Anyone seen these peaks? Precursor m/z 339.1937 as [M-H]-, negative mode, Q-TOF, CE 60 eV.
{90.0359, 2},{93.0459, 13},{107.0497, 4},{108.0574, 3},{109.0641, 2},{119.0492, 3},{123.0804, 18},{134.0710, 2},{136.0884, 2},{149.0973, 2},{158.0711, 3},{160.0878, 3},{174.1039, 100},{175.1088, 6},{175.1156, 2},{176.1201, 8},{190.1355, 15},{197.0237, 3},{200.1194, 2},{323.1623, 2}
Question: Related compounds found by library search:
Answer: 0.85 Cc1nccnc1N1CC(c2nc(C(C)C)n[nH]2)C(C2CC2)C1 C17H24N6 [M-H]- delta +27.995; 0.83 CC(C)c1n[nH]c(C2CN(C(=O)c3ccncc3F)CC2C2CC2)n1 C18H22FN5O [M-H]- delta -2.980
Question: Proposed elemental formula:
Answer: C18H24N6O
Question: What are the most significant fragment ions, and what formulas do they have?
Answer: 190.1355 C11H16N3-, 176.1201 C10H14N3-, 174.1039 C10H12N3-, 123.0804 C8H11O-, 107.0497 C7H7O-, 93.0459 C5H5N2-
Question: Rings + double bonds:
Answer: 10
Question: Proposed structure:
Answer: Cc1ncncc1C(=O)N1CC(c2nc(C(C)C)n[nH]2)C(C2CC2)C1
